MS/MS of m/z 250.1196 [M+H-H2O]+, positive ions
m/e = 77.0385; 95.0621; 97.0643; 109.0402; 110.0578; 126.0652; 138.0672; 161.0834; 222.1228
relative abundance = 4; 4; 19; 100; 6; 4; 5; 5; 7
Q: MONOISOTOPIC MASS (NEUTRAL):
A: 267.1219
Q: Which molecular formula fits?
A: C12H17N3O4
Q: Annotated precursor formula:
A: C12H16N3O3+
Q: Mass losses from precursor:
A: CO (carbon monoxide) to 222.1228
Q: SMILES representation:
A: Cc1cc(C(=O)NCC2(C(=O)O)CCOCC2)n[nH]1
Q: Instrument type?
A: Bruker timsTOF Pro 2
Q: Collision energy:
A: stepped 20/40/60 eV
Q: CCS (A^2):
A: 160.0
